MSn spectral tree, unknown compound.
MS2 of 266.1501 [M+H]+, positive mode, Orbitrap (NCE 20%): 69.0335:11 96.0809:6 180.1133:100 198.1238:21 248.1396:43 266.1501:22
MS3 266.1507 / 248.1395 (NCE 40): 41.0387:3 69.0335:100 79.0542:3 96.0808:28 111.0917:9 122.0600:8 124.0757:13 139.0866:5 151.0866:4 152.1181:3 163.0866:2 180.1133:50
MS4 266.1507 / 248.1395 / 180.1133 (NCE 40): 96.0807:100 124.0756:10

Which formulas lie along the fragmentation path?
C13H20N3O3+, minus H2O gives C13H18N3O2+, minus C4H4O gives C9H14N3O+
- State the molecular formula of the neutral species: C13H19N3O3
- Tentative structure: Cc1noc(CC2(O)CCCN(C(=O)C3CC3)C2)n1
